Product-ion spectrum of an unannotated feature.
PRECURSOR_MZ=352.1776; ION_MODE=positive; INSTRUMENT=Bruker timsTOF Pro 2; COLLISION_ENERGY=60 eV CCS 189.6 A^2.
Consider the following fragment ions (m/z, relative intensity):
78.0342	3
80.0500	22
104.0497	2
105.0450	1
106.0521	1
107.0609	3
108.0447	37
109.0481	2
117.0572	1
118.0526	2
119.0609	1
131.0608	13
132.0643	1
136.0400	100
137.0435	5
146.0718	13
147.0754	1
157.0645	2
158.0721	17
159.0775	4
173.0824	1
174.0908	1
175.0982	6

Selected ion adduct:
[M+H]+
Determine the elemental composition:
C19H21N5O2
Which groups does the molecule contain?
amide; pyridine; pyrazole
Assigned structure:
CCCOc1nc(C)ccc1C(=O)NCc1ccnc(-n2cccn2)c1
